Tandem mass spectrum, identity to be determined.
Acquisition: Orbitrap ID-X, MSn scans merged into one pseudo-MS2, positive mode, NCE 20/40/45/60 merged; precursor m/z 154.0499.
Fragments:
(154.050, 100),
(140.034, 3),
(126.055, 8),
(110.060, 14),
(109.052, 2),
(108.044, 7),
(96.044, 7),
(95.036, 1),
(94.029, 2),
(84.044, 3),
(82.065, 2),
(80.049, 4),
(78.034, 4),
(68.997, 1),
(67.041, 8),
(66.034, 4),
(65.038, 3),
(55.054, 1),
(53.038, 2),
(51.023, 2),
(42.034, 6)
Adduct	[M+H]+
Formula	C7H7NO3
Smiles	Cn1ccc(C(=O)O)cc1=O
